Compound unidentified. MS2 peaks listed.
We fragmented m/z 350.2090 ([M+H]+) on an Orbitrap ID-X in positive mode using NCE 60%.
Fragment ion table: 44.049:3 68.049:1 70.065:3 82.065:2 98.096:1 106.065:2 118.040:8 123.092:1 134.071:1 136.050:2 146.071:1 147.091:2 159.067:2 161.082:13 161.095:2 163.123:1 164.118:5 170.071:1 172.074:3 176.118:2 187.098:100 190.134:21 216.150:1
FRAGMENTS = 190.134 C11H16N3+; 187.098 C10H11N4+; 161.082 C8H9N4+
FORMULA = C19H23N7
RDBE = 12
GROUPS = aniline nitrogen, piperazine, pyrimidine
SMILES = Cc1nc(C2CC2)nc(N2CCN(c3ncnc4[nH]ccc34)CC2)c1C
